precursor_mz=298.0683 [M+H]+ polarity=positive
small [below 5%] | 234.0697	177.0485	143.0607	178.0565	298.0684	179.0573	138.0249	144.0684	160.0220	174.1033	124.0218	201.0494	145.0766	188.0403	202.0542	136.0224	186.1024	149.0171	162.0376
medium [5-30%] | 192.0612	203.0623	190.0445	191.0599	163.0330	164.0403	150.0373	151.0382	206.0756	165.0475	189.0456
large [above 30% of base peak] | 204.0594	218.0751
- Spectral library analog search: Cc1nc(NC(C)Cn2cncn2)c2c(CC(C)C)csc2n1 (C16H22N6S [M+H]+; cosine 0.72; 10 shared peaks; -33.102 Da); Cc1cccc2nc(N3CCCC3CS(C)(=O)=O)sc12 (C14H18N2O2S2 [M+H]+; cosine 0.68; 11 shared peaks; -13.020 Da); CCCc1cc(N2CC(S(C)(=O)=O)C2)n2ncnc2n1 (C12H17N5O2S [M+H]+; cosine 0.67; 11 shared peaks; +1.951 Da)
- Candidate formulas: C12H15N3O2S2 (+1.5 ppm), C9H13F2N3O4S (+5.2 ppm), C8H15ClF3NO5 (+6.5 ppm), C20H8FNO (+6.8 ppm), C8H15N3O7S (-6.9 ppm); 52 CHNOPSFCl formulas within 10 ppm
- Anyone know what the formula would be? C12H15N3O2S2
- Ion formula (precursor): C12H16N3O2S2+
- SMILES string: Cc1nc(N2CC(S(C)(=O)=O)C2)c2c(C)csc2n1
- Instrument: Bruker timsTOF Pro 2
- CE: 40 eV
- Collision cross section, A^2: 165.2
